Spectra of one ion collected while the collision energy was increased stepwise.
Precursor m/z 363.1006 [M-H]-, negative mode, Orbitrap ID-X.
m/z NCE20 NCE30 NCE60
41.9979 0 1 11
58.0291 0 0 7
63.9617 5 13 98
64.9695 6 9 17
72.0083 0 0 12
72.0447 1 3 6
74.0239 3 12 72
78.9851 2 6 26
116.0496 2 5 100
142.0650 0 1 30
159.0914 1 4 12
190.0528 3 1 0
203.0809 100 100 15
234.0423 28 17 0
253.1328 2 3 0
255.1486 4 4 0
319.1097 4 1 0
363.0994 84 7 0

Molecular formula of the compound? C17H20N2O5S. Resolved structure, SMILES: O=C(CC1CCS(=O)(=O)C1)NC(Cc1c[nH]c2ccccc12)C(=O)O.
